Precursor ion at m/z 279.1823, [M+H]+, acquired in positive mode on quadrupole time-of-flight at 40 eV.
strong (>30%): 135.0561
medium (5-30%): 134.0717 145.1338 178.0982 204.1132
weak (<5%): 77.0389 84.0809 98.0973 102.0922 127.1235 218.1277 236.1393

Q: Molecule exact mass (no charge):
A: 278.1743
Q: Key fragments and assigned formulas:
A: 204.1132 C11H14N3O+, 178.0982 C9H12N3O+, 135.0561 C7H7N2O+
Q: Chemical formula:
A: C14H22N4O2
Q: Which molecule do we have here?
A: 1-(4-{1H,4H,5H,6H-cyclopenta[c]pyrazole-3-carbonyl}piperazin-1-yl)propan-2-ol
Q: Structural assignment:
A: CC(O)CN1CCN(C(=O)c2n[nH]c3c2CCC3)CC1
